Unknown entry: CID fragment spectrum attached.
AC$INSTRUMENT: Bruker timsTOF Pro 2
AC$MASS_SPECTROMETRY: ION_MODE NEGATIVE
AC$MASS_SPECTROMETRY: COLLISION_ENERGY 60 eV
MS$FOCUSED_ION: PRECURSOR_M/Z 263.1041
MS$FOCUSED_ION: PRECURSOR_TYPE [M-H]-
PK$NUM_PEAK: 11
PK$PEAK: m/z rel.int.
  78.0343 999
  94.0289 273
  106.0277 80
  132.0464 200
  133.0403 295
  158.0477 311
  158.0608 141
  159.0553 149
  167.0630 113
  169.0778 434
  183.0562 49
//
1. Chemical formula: C13H16N2O4
2. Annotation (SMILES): c1ccnc(OC)c1C(=O)NC1(C(=O)O)CCCC1
